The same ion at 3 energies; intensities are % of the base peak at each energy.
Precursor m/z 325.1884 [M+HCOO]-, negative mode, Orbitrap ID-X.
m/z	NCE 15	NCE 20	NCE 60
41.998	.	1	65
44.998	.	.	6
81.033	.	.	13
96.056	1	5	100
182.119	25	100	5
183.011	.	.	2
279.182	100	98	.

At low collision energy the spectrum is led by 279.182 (C14H23N4O2-); at high energy, 96.056 (C4H6N3-) takes over.
Q: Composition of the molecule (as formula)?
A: C14H24N4O2
Q: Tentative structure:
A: Cn1nccc1NC(=O)NC(C)(CO)C1CCCCC1
